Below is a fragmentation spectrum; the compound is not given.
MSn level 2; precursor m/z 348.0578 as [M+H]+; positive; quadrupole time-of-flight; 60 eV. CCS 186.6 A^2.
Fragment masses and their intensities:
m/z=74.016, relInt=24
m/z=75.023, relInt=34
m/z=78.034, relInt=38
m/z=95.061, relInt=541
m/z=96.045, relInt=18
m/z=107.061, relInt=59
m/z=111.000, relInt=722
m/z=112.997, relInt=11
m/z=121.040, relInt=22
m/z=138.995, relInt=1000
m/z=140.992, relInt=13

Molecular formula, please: C16H14ClN3O2S
What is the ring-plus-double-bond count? 11
Does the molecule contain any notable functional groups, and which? amide; thioether; benzene ring; pyridine; aryl chloride
SMILES: O=C(Nc1ccncc1)C1CSCN1C(=O)c1ccc(Cl)cc1
